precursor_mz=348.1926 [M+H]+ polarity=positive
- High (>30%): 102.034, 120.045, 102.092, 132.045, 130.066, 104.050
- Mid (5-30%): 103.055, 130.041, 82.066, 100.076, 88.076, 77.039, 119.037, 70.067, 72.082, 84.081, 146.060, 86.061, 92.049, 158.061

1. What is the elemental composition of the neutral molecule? C18H25N3O4
2. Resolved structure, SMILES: COCCN1CCCN(CC(O)COc2ccc(C#N)cc2)CC1=O
3. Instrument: Bruker timsTOF Pro 2
4. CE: 60 eV
5. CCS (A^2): 188.8
